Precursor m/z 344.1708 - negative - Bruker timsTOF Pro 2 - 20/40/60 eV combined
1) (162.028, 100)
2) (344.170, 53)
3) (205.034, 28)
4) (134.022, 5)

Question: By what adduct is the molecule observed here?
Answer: [M-H]-
Question: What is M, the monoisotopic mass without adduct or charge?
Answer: 345.1776
Question: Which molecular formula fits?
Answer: C15H22F3N5O
Question: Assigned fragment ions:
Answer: 205.034 C6H4F3N4O-, 162.028 C5H3F3N3-
Question: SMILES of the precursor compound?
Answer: CC(NC(=O)N1CCC(C2CCCC2)C1)c1nnc(C(F)(F)F)[nH]1
